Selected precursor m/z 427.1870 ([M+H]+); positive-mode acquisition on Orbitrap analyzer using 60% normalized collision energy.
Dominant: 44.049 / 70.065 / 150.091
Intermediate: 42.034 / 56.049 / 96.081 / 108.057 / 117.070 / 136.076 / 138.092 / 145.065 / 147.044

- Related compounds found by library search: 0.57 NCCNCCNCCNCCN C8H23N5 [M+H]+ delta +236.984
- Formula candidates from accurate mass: C23H26N2O6 (+1.5 ppm), C15H30N4O8S (+3.0 ppm), C18H28Cl2N8 (-3.9 ppm); 81 CHNOPSFCl formulas within 5 ppm
- Best-fit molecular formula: C23H26N2O6
- Main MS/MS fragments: 150.091 C9H12NO+, 147.044 C9H7O2+, 136.076 C8H10NO+, 70.065 C4H8N+, 44.049 C2H6N+
- Into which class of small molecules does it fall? Organoheterocyclic compounds > Piperidines > Phenylpiperidines
- Functional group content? alcohol, methoxy, tertiary amine, carbamate, benzene ring, piperidine
- Annotated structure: COc1ccc(N2CC(CN3CCC(O)(c4ccc5c(c4)OCO5)CC3)OC2=O)cc1
- Substance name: Panamesine
